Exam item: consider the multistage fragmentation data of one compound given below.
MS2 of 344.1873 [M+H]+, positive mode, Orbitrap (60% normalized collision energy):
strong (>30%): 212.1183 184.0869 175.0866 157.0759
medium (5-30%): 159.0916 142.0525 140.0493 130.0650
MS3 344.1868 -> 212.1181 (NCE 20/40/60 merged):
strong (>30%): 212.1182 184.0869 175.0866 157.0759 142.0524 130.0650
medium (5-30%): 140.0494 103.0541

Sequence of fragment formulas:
C21H22N5+ -(C8H8N2)-> C13H14N3+
Formula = C21H21N5
Smiles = Cc1nc2ccccc2n1C1CN(c2nc3c(cc2C#N)CCCC3)C1
